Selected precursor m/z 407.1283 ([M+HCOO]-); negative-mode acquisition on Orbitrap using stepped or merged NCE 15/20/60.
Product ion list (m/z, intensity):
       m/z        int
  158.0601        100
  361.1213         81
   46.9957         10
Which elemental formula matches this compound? C18H22N2O4S
Assigned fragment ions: 361.1213 C18H21N2O4S-, 46.9957 CH3S-
Structural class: Organic acids and derivatives > Carboxylic acids and derivatives > Amino acids, peptides, and analogues
Molecular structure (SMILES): COC(=O)C(CCSC)NC(=O)Cn1cc(C(C)=O)c2ccccc21
